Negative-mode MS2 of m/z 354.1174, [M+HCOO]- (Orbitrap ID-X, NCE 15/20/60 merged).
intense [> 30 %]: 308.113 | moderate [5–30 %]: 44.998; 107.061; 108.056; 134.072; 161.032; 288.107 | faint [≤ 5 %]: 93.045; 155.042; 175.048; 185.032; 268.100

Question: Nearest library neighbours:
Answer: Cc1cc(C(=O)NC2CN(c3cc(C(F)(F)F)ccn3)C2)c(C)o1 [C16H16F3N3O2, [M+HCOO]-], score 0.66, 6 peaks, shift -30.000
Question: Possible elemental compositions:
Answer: C11H20F5NOS (+2.0 ppm), C9H17F2N7OS (+2.8 ppm), C14H14F3N5 (-3.0 ppm), C8H19ClF3N5O2 (+4.1 ppm); 15 CHNOPSFCl formulas within 5 ppm
Question: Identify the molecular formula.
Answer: C14H14F3N5
Question: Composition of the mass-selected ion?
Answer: C15H15F3N5O2-
Question: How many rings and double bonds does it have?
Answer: 9
Question: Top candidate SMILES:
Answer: c1cnc(N2CC(Nc3cc(C)ncn3)C2)cc1C(F)(F)F
